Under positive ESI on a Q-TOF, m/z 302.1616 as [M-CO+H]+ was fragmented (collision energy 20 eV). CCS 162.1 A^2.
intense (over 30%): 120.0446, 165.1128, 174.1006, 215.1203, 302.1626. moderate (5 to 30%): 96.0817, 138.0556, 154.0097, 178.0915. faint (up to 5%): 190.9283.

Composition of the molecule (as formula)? C16H19N5O3
Groups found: amide; methoxy; pyridine; pyrrolidine; pyrimidine
Structure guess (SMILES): CNC(=O)c1cc(OC2CCN(c3nccc(OC)n3)C2)ccn1
